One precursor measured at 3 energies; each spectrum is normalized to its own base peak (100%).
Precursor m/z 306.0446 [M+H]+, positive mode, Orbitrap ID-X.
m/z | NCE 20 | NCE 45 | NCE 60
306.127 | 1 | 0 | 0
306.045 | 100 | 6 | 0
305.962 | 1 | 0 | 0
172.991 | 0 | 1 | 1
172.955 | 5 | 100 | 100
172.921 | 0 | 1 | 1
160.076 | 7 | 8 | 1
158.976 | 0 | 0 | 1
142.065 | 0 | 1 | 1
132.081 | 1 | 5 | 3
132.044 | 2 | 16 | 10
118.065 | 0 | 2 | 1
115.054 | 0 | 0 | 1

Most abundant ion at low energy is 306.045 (C16H14Cl2NO+); at high energy it is 172.955 (C7H3Cl2O+).
1. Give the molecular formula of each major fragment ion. 172.955 C7H3Cl2O+, 132.044 C8H6NO+
2. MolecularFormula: C16H13Cl2NO
3. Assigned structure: O=C(c1c(Cl)cccc1Cl)N1CCCc2ccccc21
